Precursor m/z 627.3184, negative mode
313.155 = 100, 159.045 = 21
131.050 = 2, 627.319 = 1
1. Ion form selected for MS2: [2M-H]-
2. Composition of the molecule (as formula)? C18H22N2O3
3. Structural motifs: amide; lactam; phenol; benzene ring; piperidine
4. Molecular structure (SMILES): O=C1CC2(CCN(C(=O)C3CCc4cccc(O)c43)CC2)CN1
5. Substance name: 8-(7-hydroxy-2,3-dihydro-1H-indene-1-carbonyl)-2,8-diazaspiro[4.5]decan-3-one
6. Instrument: Bruker timsTOF Pro 2
7. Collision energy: 20/40/60 eV combined
8. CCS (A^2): 237.6
